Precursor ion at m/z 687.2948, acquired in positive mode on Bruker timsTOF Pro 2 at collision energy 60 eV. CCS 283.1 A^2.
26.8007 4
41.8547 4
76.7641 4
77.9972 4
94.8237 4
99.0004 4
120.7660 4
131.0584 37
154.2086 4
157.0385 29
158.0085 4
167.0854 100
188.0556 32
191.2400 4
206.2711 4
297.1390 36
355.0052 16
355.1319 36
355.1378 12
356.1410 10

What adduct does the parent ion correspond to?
[2M+Na]+
Q: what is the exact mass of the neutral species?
332.1525
Elemental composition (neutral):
C21H20N2O2
Precursor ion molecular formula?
C42H40N4NaO4+
Structure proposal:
Cc1ccnc(NC(=O)COC(c2ccccc2)c2ccccc2)c1
